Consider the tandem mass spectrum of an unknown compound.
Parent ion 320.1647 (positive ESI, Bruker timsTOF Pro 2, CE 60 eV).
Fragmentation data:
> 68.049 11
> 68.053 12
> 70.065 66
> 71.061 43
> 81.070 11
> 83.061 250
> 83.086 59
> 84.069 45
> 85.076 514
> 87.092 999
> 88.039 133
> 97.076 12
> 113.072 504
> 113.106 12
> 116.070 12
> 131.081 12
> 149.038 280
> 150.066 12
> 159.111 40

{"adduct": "[M+H]+", "formula": "C13H25N3O4S", "groups": "sulfonamide, carbamate, piperazine", "smiles": "CCOC(=O)N1CCN(S(=O)(=O)NC2CCCCC2)CC1"}
